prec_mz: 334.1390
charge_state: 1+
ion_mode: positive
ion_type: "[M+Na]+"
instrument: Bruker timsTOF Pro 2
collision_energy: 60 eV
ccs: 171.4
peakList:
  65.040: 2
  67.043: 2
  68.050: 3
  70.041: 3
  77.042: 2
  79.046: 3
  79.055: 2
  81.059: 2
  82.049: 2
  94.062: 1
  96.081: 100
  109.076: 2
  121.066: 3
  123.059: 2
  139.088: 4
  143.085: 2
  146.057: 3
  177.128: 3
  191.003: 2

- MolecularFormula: C15H17N7O
- Assigned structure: c1ccc(-c2noc(CN3CCCC3Cn3cncn3)n2)nc1
